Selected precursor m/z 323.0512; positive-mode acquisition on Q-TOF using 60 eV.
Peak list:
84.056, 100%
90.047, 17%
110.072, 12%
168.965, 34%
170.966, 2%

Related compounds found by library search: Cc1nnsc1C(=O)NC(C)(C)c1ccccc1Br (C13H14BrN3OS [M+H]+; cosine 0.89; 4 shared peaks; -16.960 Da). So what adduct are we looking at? [M+H]+. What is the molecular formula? C13H15BrN4O. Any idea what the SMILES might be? CC(NC(=O)Cc1cccc(Br)c1)c1nncn1C.
